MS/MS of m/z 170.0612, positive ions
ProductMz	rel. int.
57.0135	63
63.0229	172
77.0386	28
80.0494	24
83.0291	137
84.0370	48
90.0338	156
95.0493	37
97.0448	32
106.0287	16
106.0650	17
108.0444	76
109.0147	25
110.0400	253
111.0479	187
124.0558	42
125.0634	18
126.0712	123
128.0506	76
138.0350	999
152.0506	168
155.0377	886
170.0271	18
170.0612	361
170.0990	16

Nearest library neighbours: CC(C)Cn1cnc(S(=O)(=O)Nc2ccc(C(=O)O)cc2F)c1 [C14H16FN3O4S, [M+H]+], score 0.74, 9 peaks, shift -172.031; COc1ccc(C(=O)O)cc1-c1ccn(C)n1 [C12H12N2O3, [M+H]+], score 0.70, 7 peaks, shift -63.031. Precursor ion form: [M+H]+. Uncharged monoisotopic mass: 169.0539. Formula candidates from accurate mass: C8H8FNO2 (+0.1 ppm). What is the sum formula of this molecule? C8H8FNO2. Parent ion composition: C8H9FNO2+. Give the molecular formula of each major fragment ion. 155.0377 C7H6FNO2+, 138.0350 C7H5FNO+, 110.0400 C6H5FN+. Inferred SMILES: CNc1ccc(C(=O)O)cc1F. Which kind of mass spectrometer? Orbitrap ID-X, MSn scans merged into one pseudo-MS2. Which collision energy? stepped or merged NCE 20/30/40/60.
